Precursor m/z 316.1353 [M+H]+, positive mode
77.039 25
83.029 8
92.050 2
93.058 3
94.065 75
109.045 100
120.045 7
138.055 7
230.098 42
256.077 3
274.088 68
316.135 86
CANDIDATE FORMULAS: C18H18FNO3 (+3.0 ppm), C9H23FN5O2PS (-4.4 ppm), C13H19ClFN5O (+5.7 ppm); 42 CHNOPSFCl formulas within 10 ppm
FORMULA: C18H18FNO3
FRAGMENTS: 274.088 C15H13FNO3+, 109.045 C7H6F+, 94.065 C6H8N+
SMILES: CC(C)OC(=O)c1ccc(NC(=O)Cc2ccccc2F)cc1
INSTRUMENT: Bruker timsTOF Pro 2
COLLISION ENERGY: 20/40/60 eV combined
CCS: 181.7
